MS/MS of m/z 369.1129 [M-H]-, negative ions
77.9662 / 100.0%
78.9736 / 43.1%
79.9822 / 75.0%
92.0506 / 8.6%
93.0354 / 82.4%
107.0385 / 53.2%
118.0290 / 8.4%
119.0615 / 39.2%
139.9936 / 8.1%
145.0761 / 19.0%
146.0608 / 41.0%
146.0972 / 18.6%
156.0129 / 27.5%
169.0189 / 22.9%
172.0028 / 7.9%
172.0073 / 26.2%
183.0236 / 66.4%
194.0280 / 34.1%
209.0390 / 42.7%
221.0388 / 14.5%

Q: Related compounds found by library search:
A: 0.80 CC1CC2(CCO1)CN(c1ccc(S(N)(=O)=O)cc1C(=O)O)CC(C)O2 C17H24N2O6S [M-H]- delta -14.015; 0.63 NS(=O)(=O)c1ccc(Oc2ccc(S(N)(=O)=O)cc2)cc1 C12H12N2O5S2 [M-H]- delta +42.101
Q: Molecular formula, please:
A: C16H22N2O6S
Q: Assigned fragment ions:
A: 183.0236 C7H7N2O2S-; 107.0385 C6H5NO-; 93.0354 C6H5O-; 79.9822 H2NO2S-; 77.9662 NO2S-
Q: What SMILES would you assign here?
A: CCC1CN(c2ccc(S(N)(=O)=O)cc2C(=O)O)CC2(CCOC2)O1
Q: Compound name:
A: 2-{7-ethyl-2,6-dioxa-9-azaspiro[4.5]decan-9-yl}-5-sulfamoylbenzoic acid
Q: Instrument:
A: Bruker timsTOF Pro 2
Q: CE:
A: 60 eV
Q: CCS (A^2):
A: 189.6
